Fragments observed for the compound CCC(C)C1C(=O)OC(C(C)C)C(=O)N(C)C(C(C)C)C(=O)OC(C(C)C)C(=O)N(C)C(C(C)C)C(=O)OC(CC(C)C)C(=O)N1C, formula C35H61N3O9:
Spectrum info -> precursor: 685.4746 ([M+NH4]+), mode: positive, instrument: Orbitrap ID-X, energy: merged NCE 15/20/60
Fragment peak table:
#mz  Relative %
69.0698  3
86.0964  49
98.0964  3
100.1120  100
166.0865  5
186.1493  8
196.1334  18
200.1648  12
210.1491  52
214.1441  7
228.1598  16
541.3484  2
668.4482  29
685.4741  4
